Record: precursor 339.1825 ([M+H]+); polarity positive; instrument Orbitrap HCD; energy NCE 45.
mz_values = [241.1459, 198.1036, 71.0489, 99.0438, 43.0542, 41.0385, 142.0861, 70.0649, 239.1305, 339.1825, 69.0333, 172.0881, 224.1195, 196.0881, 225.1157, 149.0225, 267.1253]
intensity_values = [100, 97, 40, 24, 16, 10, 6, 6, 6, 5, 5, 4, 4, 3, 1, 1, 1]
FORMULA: C16H23FN4O3
GROUPS: amide; aniline nitrogen; piperazine; pyrimidine; aryl fluoride
SMILES: CC(C)c1nc(N2CCN(C(=O)C3CCOC3)CC2)[nH]c(=O)c1F
